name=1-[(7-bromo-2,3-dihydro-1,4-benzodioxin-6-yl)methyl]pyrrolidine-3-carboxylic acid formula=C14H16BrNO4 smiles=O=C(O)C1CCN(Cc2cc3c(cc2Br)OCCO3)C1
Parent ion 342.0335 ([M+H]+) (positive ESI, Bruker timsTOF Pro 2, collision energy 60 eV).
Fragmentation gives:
(91.054 0.19)  (92.062 0.11)  (102.046 0.05)  (120.058 0.08)  (122.037 0.07)  (154.950 0.39)  (182.945 0.19)  (198.976 0.12)  (200.955 1.00)  (208.961 0.09)  (226.970 0.58)
Ion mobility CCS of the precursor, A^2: 165.8
